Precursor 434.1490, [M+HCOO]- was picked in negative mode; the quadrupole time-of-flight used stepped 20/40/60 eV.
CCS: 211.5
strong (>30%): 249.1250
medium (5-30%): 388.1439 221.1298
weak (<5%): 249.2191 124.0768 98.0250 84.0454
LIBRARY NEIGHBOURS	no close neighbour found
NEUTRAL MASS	389.1506
FORMULA	C20H24ClN3O3
FRAGMENTS	388.1439 C20H23ClN3O3-; 249.1250 C13H17N2O3-; 221.1298 C12H17N2O2-
RDBE	10
SMILES	O=C(NC1CCN(C(=O)C2CC2)CC1)C1CC(=O)N(c2cccc(Cl)c2)C1
